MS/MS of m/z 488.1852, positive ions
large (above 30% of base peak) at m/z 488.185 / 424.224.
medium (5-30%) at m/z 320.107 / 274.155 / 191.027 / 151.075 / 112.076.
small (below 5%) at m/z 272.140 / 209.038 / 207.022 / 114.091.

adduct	[M+H]+
neutral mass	487.1777
formula	C24H29N3O6S
fragments	274.155 C15H20N3O2+; 191.027 C9H7N2OS+; 151.075 C9H11O2+; 112.076 C6H10NO+
groups	amide, sulfone, methoxy, benzene ring, morpholine, imidazole
smiles	COc1cc(CS(=O)(=O)c2nc3ccccc3n2CC(=O)N2CC(C)OC(C)C2)cc(OC)c1
instrument	Orbitrap ID-X
collision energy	NCE 20
